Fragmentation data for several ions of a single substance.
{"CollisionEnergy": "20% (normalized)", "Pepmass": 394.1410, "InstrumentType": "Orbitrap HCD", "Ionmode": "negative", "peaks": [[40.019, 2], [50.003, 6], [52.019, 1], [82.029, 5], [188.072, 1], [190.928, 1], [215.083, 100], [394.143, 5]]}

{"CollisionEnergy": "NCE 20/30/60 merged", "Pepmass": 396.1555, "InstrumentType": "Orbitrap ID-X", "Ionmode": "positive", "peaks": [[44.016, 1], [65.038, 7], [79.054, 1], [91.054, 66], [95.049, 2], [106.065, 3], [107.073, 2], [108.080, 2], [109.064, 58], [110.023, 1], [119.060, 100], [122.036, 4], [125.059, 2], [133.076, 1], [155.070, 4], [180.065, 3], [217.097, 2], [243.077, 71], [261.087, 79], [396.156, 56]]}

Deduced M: 395.1483 from 394.1410 as [M-H]-; 395.1482 from 396.1555 as [M+H]+.
Neutral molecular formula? C21H21N3O5
What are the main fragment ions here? from the [M+H]+ precursor, 243.077 C13H11N2O3+; 180.065 C9H10NO3+; 109.064 C7H9O+; 91.054 C7H7+
Structure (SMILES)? COc1cc(NC(=O)c2nn(-c3ccc(C)cc3)c(=O)cc2OC)cc(OC)c1
